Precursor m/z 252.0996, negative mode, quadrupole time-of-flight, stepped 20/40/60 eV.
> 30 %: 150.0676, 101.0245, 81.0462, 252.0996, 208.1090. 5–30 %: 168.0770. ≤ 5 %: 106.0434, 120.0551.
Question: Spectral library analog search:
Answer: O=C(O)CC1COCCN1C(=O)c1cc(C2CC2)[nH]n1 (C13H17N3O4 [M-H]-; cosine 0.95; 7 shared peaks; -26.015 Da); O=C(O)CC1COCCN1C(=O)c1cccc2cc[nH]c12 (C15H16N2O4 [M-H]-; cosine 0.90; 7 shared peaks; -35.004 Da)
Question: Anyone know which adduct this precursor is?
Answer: [M-H]-
Question: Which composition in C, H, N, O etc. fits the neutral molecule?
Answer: C11H15N3O4
Question: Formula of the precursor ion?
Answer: C11H14N3O4-
Question: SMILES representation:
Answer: Cc1cn[nH]c1C(=O)N1CCOCC1CC(=O)O
